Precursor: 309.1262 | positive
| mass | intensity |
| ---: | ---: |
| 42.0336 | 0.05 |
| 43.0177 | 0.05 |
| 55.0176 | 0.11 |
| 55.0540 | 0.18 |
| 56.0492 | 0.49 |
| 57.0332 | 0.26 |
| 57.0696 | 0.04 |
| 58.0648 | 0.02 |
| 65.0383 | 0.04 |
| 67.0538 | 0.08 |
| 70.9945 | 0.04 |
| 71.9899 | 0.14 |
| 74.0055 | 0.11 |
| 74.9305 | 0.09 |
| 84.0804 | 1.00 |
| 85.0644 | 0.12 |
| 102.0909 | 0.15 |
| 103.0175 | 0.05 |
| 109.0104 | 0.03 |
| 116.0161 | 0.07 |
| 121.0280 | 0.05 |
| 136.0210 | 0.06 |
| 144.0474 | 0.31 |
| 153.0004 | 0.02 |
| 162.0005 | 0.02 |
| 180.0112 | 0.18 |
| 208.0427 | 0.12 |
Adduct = [M+H]+
Neutral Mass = 308.1195
Candidate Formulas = C18H16F4 (+0.4 ppm), C15H20N2O3S (-1.8 ppm), C15H17F5O (-3.4 ppm), C15H23ClF2S (+4.0 ppm), C8H20N8OS2 (-4.0 ppm); 21 CHNOPSFCl formulas within 5 ppm
Formula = C15H20N2O3S
Diagnostic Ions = 84.0804 = tetrahydropyridinium (piperidine type)
Smiles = c1(C(=O)OCC)ccc(NC(=S)N2CCC(O)CC2)cc1
Name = ethyl 4-[(4-hydroxypiperidine-1-carbothioyl)amino]benzoate
Instrument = Orbitrap ID-X
Collision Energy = NCE 60
